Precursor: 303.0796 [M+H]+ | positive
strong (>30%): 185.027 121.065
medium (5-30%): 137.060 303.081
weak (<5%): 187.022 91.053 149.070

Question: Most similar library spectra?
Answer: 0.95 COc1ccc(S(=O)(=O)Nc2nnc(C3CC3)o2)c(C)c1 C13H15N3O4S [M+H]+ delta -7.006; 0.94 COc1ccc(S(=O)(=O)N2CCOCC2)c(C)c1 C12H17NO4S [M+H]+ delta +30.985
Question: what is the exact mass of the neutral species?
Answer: 302.0725
Question: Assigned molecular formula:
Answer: C15H14N2O3S
Question: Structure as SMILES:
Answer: COc1ccc(S(=O)(=O)n2cnc3ccccc32)c(C)c1
Question: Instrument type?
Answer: Bruker timsTOF Pro 2
Question: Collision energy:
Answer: 20 eV
Question: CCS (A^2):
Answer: 163.6
